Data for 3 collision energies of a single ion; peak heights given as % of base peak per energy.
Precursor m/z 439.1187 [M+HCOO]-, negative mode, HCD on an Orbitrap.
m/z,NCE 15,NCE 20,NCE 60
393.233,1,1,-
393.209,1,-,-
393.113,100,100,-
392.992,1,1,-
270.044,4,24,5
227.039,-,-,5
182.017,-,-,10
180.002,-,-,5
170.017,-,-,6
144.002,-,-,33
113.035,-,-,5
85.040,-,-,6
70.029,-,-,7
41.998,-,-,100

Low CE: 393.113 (C18H19ClFN4O3-) most intense. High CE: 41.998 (CNO-) most intense.
formula: C18H20ClFN4O3
smiles: O=C(NC1CC(=O)N(C2CC2)C1)NC1CCN(c2ccc(F)c(Cl)c2)C1=O
